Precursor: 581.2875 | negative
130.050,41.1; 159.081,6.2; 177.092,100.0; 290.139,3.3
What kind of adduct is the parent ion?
[2M-H]-
Predicted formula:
C16H21NO4
Which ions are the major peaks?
290.139 C16H20NO4-, 159.081 C11H11O-, 130.050 C5H8NO3-
Moieties:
carboxylic acid, amide, benzene ring, morpholine
Translate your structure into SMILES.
CC(C)(CC(=O)N1CCOCC1C(=O)O)c1ccccc1
Proper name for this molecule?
4-(3-methyl-3-phenylbutanoyl)morpholine-3-carboxylic acid
Instrument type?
Bruker timsTOF Pro 2
Energy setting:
60 eV
CCS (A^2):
236.5
